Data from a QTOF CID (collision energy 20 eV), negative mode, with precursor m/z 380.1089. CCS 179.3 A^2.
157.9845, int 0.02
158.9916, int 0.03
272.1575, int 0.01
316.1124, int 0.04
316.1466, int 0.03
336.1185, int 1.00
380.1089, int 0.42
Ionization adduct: [M-H]-. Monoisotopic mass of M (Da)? 381.1159. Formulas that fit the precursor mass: C17H20FN3O4S (+0.8 ppm), C14H25Cl2N5OS (+1.3 ppm), C15H22F2NO6P (+2.4 ppm), C14H16FN7O5 (-9.2 ppm); 124 CHNOPSFCl formulas within 10 ppm. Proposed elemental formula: C17H20FN3O4S. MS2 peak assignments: 336.1185 C16H19FN3O2S-, 316.1124 C16H18N3O2S-. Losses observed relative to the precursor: CO2 (carbon dioxide) to 336.1185. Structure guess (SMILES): CC(C)Cn1ncc(NS(=O)(=O)c2ccc(C(=O)O)c(F)c2)c1C1CC1.
